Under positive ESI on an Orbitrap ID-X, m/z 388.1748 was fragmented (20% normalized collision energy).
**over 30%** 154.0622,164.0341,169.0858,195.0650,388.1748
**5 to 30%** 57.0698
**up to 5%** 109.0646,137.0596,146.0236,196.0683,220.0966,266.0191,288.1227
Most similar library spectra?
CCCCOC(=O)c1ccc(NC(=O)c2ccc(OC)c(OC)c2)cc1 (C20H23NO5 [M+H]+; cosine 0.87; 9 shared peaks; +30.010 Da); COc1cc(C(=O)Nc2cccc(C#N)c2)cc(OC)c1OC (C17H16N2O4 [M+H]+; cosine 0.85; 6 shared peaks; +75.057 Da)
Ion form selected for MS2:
[M+H]+
Identify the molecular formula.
C21H25NO6
Which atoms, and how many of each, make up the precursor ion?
C21H26NO6+
Assign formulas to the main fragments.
288.1227 C16H18NO4+; 195.0650 C10H11O4+; 169.0858 C9H13O3+; 164.0341 C8H6NO3+; 154.0622 C8H10O3+; 137.0596 C8H9O2+; 57.0698 C4H9+
Structure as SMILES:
COc1cc(C(=O)Nc2ccc(C(=O)OCC(C)C)cc2)cc(OC)c1OC
